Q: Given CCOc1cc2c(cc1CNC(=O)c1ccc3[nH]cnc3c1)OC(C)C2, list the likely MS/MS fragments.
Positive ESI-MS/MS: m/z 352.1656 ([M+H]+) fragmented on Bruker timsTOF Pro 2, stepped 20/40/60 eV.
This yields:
high [> 30 %]: 191.1073 [C12H15O2+]
mid [5–30 %]: 91.0550 [C7H7+], 117.0456 [C7H5N2+], 119.0508 [C8H7O+], 119.0864 [C9H11+], 121.0655 [C8H9O+], 145.0407 [C8H5N2O+], 147.0813 [C10H11O+], 163.0758 [C10H11O2+], 163.1126 [C11H15O+], 352.1660 [C20H22N3O3+]
low [≤ 5 %]: 77.0390 [C6H5+], 105.0705 [C8H9+], 117.0706 [C9H9+], 135.0813 [C9H11O+], 149.0607 [C9H9O2+]
Collision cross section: 190.7
